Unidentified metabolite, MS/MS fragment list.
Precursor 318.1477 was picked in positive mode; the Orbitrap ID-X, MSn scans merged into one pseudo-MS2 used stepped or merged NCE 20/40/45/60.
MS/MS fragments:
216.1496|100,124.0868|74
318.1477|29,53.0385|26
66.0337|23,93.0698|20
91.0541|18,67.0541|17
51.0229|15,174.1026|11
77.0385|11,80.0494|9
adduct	[M+H]+
formula	C16H20ClN5
groups	piperidine; pyrrolidine; pyrazole; pyrimidine; aryl chloride
smiles	Cc1ncnc(N2C3CCC2CC(n2cc(Cl)cn2)C3)c1C
